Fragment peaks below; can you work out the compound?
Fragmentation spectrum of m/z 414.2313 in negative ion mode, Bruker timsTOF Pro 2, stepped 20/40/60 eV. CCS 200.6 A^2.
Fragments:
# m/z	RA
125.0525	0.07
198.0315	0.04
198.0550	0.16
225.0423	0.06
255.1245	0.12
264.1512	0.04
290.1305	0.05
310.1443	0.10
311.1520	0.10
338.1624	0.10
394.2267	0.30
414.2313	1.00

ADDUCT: [M-H]-
NEUTRAL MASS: 415.2384
PRECURSOR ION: C22H29FN5O2-
FRAGMENTS: 394.2267 C22H28N5O2-, 338.1624 C18H20N5O2-, 255.1245 C14H15N4O-
NEUTRAL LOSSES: FH (hydrogen fluoride) to 394.2267
FORMULA: C22H30FN5O2
RDBE: 10
GROUPS: amide, tertiary amine, benzene ring, piperidine, pyrazole, aryl fluoride
NAME: 1-tert-butyl-N-{2-fluoro-5-[2-(2-methylpiperidin-1-yl)acetamido]phenyl}-1H-pyrazole-4-carboxamide
SMILES: CC1CCCCN1CC(=O)Nc1ccc(F)c(NC(=O)c2cnn(C(C)(C)C)c2)c1
